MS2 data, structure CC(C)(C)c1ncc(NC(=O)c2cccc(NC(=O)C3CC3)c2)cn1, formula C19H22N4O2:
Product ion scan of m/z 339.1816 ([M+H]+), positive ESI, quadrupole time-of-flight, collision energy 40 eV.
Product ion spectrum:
153.103 13
160.077 18
178.098 12
188.072 100
256.111 9
271.156 10
309.136 9
321.172 11
323.151 10
324.159 23
339.182 67
